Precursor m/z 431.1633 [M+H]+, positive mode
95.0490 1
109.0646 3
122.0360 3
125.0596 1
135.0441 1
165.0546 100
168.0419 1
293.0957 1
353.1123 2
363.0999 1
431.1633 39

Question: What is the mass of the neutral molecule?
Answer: 430.1562
Question: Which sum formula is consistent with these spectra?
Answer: C22H26N2O5S
Question: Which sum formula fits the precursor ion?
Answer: C22H27N2O5S+
Question: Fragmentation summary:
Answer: 165.0546 C9H9O3+, 122.0360 C7H6O2+
Question: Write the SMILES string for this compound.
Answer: COc1ccc(C(=O)N2CCc3cc(S(=O)(=O)NC4CCCC4)ccc32)c(OC)c1
Question: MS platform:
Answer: Orbitrap ID-X
Question: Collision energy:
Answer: NCE 20/30/60 merged
